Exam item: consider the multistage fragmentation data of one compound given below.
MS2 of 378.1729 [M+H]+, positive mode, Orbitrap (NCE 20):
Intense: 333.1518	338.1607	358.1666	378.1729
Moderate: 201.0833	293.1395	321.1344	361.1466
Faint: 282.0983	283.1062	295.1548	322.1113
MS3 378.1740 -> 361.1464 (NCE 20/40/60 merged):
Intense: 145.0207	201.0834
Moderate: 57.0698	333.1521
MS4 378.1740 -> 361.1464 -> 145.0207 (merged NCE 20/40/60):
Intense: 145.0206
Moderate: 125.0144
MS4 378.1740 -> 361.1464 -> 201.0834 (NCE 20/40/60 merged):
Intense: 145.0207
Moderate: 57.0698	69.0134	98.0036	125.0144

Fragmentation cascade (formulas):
C18H22F2N5O2+ -(H3N)-> C18H19F2N4O2+ -(C13H16N2O)-> C5H3F2N2O+
C18H22F2N5O2+ -(H3N)-> C18H19F2N4O2+ -(C9H8N2O)-> C9H11F2N2O+
1. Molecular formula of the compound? C18H21F2N5O2
2. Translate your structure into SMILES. CC(C)Cn1ncc(C(=O)Nc2ccc3c(c2)CCN3C(N)=O)c1C(F)F
